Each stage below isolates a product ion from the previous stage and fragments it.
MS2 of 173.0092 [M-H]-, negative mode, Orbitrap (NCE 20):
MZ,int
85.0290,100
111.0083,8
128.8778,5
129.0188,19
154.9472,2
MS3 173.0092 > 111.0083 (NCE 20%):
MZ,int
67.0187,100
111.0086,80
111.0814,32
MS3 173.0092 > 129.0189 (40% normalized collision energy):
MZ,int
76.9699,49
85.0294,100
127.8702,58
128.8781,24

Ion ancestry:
C6H5O6- -(CH2O3)-> C5H3O3-
C6H5O6- -(CO2)-> C5H5O4-
What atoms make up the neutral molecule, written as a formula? C6H6O6
Predicted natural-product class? Fatty acids / Fatty Acids and Conjugates / Dicarboxylic acids
Enter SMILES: O=C(O)C=C(CC(=O)O)C(=O)O
Found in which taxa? Oryza sativa, Homo sapiens, Aconitum japonicum and 1 more
